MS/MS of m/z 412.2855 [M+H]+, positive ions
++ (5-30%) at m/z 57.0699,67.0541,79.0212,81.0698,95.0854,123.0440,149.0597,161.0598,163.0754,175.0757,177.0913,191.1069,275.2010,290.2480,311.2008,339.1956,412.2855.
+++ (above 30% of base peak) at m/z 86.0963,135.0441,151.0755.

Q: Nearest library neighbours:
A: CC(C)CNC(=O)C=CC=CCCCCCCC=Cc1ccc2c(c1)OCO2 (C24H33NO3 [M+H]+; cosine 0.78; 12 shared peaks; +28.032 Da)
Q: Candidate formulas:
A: C18H39ClFN5O2 (+1.4 ppm), C26H37NO3 (+2.1 ppm), C24H39F2NS (+2.7 ppm), C17H42N5O2PS (-3.5 ppm), C18H42ClN5OS (-4.0 ppm); 18 CHNOPSFCl formulas within 5 ppm
Q: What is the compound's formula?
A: C26H37NO3
Q: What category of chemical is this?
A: Organoheterocyclic compounds / Benzodioxoles
Q: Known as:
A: Brachystamide b
Q: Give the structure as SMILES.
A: CC(C)CNC(=O)C=CC=CCCCCCCCCC=Cc1ccc2c(c1)OCO2
Q: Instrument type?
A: Orbitrap ID-X
Q: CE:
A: NCE 30
